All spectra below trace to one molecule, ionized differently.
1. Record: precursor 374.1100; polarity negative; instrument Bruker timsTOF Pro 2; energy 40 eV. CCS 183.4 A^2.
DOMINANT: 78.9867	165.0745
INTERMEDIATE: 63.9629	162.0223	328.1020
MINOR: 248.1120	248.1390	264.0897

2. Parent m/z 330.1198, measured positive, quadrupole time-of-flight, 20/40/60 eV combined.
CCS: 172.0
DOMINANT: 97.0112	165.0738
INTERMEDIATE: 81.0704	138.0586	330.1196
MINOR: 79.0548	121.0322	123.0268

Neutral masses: 329.1118 from 374.1100 as [M+HCOO]-, 329.1125 from 330.1198 as [M+H]+.
1. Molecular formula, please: C15H23NO3S2
2. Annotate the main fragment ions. from the [M+H]+ precursor, 165.0738 C10H13S+, 138.0586 C4H12NO2S+, 123.0268 C7H7S+, 97.0112 C5H5S+, 81.0704 C6H9+
3. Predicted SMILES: CS(=O)(=O)CCCNC(=O)C1(c2cccs2)CCCCC1
4. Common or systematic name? N-(3-methanesulfonylpropyl)-1-(thiophen-2-yl)cyclohexane-1-carboxamide
